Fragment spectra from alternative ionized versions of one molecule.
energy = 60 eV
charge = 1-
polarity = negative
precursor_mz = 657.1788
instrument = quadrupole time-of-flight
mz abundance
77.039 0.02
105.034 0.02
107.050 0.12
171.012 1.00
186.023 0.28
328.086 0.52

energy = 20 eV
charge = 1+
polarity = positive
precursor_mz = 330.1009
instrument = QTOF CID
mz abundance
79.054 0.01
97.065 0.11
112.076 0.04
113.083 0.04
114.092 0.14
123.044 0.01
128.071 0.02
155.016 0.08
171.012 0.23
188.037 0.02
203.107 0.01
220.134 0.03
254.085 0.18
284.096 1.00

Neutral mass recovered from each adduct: 329.0930 from 657.1788 as [2M-H]-, 329.0936 from 330.1009 as [M+H]+.
{"formula": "C14H19NO6S", "fragments": "from the [M+H]+ precursor, 284.096 C13H18NO4S+; 254.085 C12H16NO3S+; 171.012 C7H7O3S+; 114.092 C6H12NO+; 97.065 C6H9O+", "smiles": "COc1ccccc1S(=O)(=O)NC(C(=O)O)C1CCOCC1"}
